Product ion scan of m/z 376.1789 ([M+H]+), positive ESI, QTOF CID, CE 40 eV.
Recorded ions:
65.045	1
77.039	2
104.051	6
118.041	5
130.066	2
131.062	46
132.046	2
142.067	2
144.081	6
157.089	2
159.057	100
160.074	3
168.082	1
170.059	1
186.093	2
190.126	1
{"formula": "C21H21N5O2", "smiles": "Cc1cc(C(=O)N2CC3(CCOCC3)c3ccccc32)ccc1-n1cnnn1"}
